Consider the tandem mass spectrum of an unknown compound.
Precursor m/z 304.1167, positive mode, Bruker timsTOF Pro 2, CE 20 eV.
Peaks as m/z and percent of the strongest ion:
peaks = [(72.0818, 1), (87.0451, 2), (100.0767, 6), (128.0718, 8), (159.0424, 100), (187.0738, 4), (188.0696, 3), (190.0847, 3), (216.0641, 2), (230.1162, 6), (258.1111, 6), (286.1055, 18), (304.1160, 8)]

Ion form [M+H]+; neutral M computed as 304.1167 - 1.0073 = 303.1094.
There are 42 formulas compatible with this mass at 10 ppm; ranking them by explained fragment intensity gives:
C12H13N7O3 +4.7 ppm, 100%
C11H17N3O7 +9.2 ppm, 100%
C14H16F3NO3 +3.9 ppm, 98%
Tie-break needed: C14H16F3NO3 = C12H13N7O3 on fragment coverage. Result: C14H16F3NO3 (+3.9 ppm, RDBE 6).
With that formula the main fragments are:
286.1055 C14H15F3NO2+, loss of water (H2O)
258.1111 C13H15F3NO+, loss of formic acid (or H2O + CO) (CH2O2)
230.1162 C12H15F3N+, loss of C2H2O3
190.0847 C9H11F3N+, loss of C5H6O3
159.0424 C8H6F3+, loss of C6H11NO3
128.0718 C6H10NO2+, loss of C8H7F3O
100.0767 C5H10NO+, loss of C9H7F3O2
Substructure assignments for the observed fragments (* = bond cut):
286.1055 *C(=O)C(C)(C)C(=O)N(C)Cc1cccc(C(F)(F)F)c1
258.1111 *C(C)(C)C(=O)N(C)Cc1cccc(C(F)(F)F)c1
190.0847 *N(C)Cc1cccc(C(F)(F)F)c1
159.0424 *Cc1cccc(C(F)(F)F)c1
Taken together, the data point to CN(Cc1cccc(C(F)(F)F)c1)C(=O)C(C)(C)C(=O)O (C14H16F3NO3).
